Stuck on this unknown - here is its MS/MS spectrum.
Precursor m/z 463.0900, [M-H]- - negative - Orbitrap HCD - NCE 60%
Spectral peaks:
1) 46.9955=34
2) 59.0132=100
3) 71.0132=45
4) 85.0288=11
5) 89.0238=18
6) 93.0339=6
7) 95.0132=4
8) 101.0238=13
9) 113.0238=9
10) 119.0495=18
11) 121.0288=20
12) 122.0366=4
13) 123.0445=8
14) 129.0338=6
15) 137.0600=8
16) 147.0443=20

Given [M-H]-, one obtains M = 463.0900 + 1.0073 = 464.0973 Da.
Candidate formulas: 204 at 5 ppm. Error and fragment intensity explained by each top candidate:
C13H18F2N10O3S2 0.0 ppm, 100%
C19H25FO8S2 -0.5 ppm, 100%
C15H16N10O6S -0.5 ppm, 100%
C23H20N4O3S2 -0.9 ppm, 100%
C18H24O12S -3.4 ppm, 100%
Parsimony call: C18H24O12S (-3.4 ppm, RDBE 7) beats C19H25FO8S2, which covers the fragments equally but needs more heteroatom kinds.
Observed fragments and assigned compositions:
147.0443 C9H7O2-, loss of C9H16O10S
121.0288 C7H5O2-, loss of C11H18O10S
119.0495 C8H7O-, loss of C10H16O11S
89.0238 C3H5O3-, loss of C15H18O9S
71.0132 C3H3O2-, loss of C15H20O10S
59.0132 C2H3O2-, loss of C16H20O10S; acetate or sugar cross-ring ion
46.9955 CH3S-, loss of C17H20O12
Substructures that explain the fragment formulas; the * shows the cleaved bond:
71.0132 *C=C(*)C(=O)O
What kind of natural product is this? Terpenoids > Monoterpenoids
Reported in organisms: Paederia scandens, Paederia foetida and others
Identification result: paederosidic acid (C18H24O12S) with SMILES C1(O)C=C(COC(=O)SC)C2C(OC3OC(CO)C(O)C(O)C3O)OC=C(C(=O)O)C12.
Positional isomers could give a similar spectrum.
